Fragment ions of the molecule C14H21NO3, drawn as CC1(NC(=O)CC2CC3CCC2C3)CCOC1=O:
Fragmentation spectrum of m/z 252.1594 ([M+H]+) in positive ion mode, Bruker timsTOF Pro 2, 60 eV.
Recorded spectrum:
strong (>30%): 67.0543 95.0855
medium (5-30%): 65.0388 70.0651 77.0384 79.0539 81.0700 88.0758 91.0554 93.0703 109.1013
weak (<5%): 107.0862
CCS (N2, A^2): 159.2
